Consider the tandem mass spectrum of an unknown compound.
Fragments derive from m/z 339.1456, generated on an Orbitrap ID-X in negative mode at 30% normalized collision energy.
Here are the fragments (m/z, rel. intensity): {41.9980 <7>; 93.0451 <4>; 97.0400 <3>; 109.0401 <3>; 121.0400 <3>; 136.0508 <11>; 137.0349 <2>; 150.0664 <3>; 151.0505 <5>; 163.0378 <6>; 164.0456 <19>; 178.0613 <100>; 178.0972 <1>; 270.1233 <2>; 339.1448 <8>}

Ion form [M-H]-; neutral M computed as 339.1456 + 1.0073 = 340.1529.
There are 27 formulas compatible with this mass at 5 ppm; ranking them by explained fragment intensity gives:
C12H21N8O2P +1.1 ppm, 100%
C18H20N4O3 -2.0 ppm, 100%
C11H17FN10O2 +2.6 ppm, 100%
Tied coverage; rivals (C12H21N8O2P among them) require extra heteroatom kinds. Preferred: C18H20N4O3, -2.0 ppm, RDBE 11.
Here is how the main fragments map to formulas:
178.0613 C8H8N3O2-, loss of C10H11NO
164.0456 C7H6N3O2-, loss of C11H13NO
163.0378 C7H5N3O2-, loss of C11H14NO
136.0508 C6H6N3O-, loss of C12H13NO2
41.9980 CNO-, loss of C17H19N3O2; cyanate
Q: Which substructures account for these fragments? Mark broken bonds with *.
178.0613 *Cn1c(C)nc2onc(C)c2c1=O
164.0456 *n1c(C)nc2onc(C)c2c1=O
163.0378 *n1c(C)nc2onc(C)c2c1=O
It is 2-{3,6-DIMETHYL-4-OXO-4H,5H-[1,2]OXAZOLO[5,4-D]PYRIMIDIN-5-YL}-N-[2-(4-METHYLPHENYL)ETHYL]ACETAMIDE, C18H20N4O3; SMILES string Cc1ccc(CCNC(=O)Cn2c(C)nc3onc(C)c3c2=O)cc1.
